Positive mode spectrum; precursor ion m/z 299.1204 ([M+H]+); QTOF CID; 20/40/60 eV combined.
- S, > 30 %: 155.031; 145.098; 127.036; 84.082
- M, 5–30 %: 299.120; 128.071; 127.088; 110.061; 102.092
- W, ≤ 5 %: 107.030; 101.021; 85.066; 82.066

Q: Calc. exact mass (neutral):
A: 298.1129
Q: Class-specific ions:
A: 84.082 = tetrahydropyridinium (piperidine type)
Q: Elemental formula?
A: C14H16F2N2O3
Q: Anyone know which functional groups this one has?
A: alcohol; urea; benzene ring; piperidine; aryl fluoride
Q: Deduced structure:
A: O=C(NC1COc2cc(F)cc(F)c21)N1CCCC(O)C1
